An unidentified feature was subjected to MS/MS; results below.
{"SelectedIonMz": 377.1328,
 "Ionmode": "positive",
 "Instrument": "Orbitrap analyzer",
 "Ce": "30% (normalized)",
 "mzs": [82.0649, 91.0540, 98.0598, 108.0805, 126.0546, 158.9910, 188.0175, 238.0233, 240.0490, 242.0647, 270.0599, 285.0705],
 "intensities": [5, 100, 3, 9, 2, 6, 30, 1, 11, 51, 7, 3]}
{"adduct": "[M+H]+", "formula": "C19H21FN2O3S", "smiles": "O=S(=O)(c1ccccc1F)N1CCC(C(=O)NCc2ccccc2)CC1"}
